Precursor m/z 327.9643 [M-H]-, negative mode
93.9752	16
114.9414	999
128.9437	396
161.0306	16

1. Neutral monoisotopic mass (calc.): 328.9714
2. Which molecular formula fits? C10H13Cl2NO3S2
3. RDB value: 4
4. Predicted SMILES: COCC(NS(=O)(=O)c1cc(Cl)sc1Cl)C1CC1
5. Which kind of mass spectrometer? Bruker timsTOF Pro 2
6. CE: 40 eV
7. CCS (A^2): 164.0
